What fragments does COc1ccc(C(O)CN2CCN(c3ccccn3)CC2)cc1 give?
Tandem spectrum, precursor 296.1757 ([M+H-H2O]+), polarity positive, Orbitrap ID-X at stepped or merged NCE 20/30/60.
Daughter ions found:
MZ <- c(121.076, 296.176, 147.092, 96.044, 135.081, 119.060, 132.068, 253.134, 161.095, 105.070, 202.123, 94.065)
ab <- c(100, 81, 53, 24, 15, 8, 8, 6, 5, 5, 4, 3)
annotation <- c("C7H9N2+", "C18H22N3O+", "C9H11N2+", NA, "C9H11O+", "C7H7N2+", "C8H8N2+", "C16H17N2O+", NA, "C8H9+", "C13H16NO+", "C6H8N+")
